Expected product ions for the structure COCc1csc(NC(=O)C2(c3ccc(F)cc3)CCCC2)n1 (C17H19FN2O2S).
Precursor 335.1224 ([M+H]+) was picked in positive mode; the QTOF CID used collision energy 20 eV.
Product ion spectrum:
m_z = np.array([163.092, 303.097, 305.094, 335.123])
rel = np.array([0.85, 1.00, 0.07, 0.11])
assignment = ["C11H12F+", "C16H16FN2OS+", "", "C17H20FN2O2S+"]
Collision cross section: 178.2
